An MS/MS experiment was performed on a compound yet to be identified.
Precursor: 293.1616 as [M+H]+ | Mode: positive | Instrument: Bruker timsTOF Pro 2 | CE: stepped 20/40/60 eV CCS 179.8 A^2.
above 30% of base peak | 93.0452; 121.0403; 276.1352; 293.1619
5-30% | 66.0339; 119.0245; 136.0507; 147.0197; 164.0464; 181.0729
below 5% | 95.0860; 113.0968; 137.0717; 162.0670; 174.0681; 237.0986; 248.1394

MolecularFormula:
C14H20N4O3
Can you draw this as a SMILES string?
CC1(C)CC(NC(=O)Nc2ccc(C(N)=O)nc2)CCO1
Chemical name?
5-{[(2,2-dimethyloxan-4-yl)carbamoyl]amino}pyridine-2-carboxamide
